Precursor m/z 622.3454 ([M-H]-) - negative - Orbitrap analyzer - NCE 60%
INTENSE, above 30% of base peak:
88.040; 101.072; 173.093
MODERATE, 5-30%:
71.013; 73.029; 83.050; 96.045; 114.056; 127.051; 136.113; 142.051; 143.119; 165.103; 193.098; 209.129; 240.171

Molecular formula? C30H49N5O9
Which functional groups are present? carboxylic acid; lactone; lactam; pyrrolidine
Inferred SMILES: C(C)(C)C1C(=O)N(C)C(C)C(=O)NCCC(=O)OC(CC(C)C(=O)O)C(=O)N2CCCC2C(=O)NC(C(C)CC)C(=O)N1C
Proposed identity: Destruxin D
